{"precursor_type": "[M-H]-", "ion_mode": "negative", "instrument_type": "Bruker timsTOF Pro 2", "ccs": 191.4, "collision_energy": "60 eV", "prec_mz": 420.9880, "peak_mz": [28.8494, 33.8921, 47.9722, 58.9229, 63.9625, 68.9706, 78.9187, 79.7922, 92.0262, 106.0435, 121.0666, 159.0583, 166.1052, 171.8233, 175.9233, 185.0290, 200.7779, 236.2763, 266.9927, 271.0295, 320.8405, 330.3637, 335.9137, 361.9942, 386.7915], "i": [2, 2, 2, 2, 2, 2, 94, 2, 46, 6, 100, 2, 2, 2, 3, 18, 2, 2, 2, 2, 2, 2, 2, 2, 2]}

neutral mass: 421.9936
precursor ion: C17H14BrN2O4S-
fragments: 185.0290 C8H9O3S-; 121.0666 C8H9O-; 106.0435 C7H6O-; 92.0262 C6H4O-; 78.9187 Br-
diagnostic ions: 78.9187 = bromide
formula: C17H15BrN2O4S
rdbe: 11
groups: aniline nitrogen; sulfonamide; benzene ring; aryl bromide
name: N-(4-bromo-5-phenyl-1,2-oxazol-3-yl)-3-ethoxybenzene-1-sulfonamide
smiles: CCOc1cccc(S(=O)(=O)Nc2noc(-c3ccccc3)c2Br)c1
